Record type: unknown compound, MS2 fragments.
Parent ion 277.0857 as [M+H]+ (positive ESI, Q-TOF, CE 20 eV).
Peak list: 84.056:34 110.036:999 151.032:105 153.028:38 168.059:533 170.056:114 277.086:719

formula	C13H13ClN4O
smiles	O=C(Nc1cn[nH]c1)NC1(c2cccc(Cl)c2)CC1
name	3-[1-(3-chlorophenyl)cyclopropyl]-1-(1H-pyrazol-4-yl)urea
